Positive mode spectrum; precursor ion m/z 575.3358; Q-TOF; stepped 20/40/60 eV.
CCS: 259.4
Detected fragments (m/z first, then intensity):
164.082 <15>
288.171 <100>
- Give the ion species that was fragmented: [2M+H]+
- what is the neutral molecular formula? C16H21N3O2
- Key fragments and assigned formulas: 288.171 C16H22N3O2+, 164.082 C8H10N3O+
- SMILES: C1(CCC(=O)Nc2ccc3[nH]c(=O)n(C)c3c2)CCCC1
- Annotated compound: 3-cyclopentyl-N-(3-methyl-2-oxo-2,3-dihydro-1H-1,3-benzodiazol-5-yl)propanamide
